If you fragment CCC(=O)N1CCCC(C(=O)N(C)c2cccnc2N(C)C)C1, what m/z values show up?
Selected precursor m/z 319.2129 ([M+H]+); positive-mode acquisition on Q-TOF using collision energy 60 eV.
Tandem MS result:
(69.071 2) "C5H9+"; (84.081 100) "C5H10N+"; (93.058 9) "C6H7N+"; (94.065 3) "C6H8N+"; (107.061 3) "C6H7N2+"; (108.069 5) "C6H8N2+"; (112.077 82) "C6H10NO+"; (119.061 8) "C7H7N2+"; (120.069 8) "C7H8N2+"; (122.074 10); (134.072 4) "C7H8N3+"; (137.096 15); (140.108 2) "C8H14NO+"; (152.119 11) "C8H14N3+"
CCS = 168.4
